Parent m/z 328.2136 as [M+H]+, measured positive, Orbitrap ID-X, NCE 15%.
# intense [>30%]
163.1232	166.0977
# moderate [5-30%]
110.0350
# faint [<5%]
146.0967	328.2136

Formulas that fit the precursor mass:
C18H25N5O (+1.3 ppm), C15H26FN5O2 (-2.2 ppm), C17H30ClN3O (-4.3 ppm); 8 CHNOPSFCl formulas within 5 ppm
What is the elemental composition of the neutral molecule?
C18H25N5O
What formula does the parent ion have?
C18H26N5O+
For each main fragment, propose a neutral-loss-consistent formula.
166.0977 C8H12N3O+; 163.1232 C10H15N2+; 110.0350 C4H4N3O+
Give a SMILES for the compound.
CN1CCN(C(=O)Nc2cnn(C(C)(C)C)c2)Cc2ccccc21
